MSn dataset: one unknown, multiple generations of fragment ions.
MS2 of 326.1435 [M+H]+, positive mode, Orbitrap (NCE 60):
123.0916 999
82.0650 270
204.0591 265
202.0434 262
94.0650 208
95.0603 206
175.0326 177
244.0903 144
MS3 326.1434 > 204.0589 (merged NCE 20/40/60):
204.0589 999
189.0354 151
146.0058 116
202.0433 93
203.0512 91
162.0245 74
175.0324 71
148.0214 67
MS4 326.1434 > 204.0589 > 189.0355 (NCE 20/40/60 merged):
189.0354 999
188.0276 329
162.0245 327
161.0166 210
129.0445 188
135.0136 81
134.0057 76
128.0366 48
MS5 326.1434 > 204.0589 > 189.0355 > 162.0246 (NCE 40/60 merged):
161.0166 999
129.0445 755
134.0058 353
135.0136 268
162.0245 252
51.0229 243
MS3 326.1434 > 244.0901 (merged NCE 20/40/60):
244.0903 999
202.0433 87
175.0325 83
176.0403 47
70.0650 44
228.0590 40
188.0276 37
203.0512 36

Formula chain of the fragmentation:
C17H20N5S+ -(C7H10N2)-> C10H10N3S+ -(CH3)-> C9H7N3S+ -(CHN)-> C8H6N2S+
C17H20N5S+ -(C4H6N2)-> C13H14N3S+
- Molecular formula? C17H19N5S
- Give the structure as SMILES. Cc1nccn1CC1CN(c2ncnc3sc4c(c23)CCC4)C1
